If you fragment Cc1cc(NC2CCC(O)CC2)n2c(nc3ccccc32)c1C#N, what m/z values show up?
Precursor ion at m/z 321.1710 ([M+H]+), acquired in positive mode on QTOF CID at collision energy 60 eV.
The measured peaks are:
strong (>30%): 156.0675 169.0765 181.0641 182.0711 196.0877 [C12H10N3+] 223.0979 [C13H11N4+]
medium (5-30%): 77.0387 [C6H5+] 79.0542 [C6H7+] 81.0701 [C6H9+] 92.0498 131.0609 143.0611 155.0612 194.0717 [C12H8N3+] 195.0784 208.0749
CCS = 182.6
